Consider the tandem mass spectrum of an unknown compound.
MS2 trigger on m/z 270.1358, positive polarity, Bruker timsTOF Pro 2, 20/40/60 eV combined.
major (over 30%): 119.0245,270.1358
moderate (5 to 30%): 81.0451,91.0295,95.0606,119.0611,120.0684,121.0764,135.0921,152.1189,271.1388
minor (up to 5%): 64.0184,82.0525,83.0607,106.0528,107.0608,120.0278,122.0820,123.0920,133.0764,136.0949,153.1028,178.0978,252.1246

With [M+H]+ as the ion type, we get M = 270.1358 - 1.0073 = 269.1285.
Of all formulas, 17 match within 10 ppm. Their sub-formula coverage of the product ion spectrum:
C11H16FN5O2 -1.0 ppm, 85%
C12H20N3O2P -2.9 ppm, 85%
C14H15N5O +3.2 ppm, 85%
C11H19N5OS -9.3 ppm, 85%
Result: C14H15N5O (+3.2 ppm, RDBE 10). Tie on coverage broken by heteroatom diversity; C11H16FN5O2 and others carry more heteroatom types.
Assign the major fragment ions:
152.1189 C8H14N3+, loss of C6H2N2O
135.0921 C8H11N2+, loss of C6H5N3O
121.0764 C7H9N2+, loss of C7H7N3O
119.0245 C6H3N2O+, loss of C8H13N3
95.0606 C5H7N2+, loss of C9H9N3O
This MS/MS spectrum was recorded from [nH]1cc(C(=O)NCC2CCc3nccn3C2)cc1C#N, which has the formula C14H15N5O.
Stereochemical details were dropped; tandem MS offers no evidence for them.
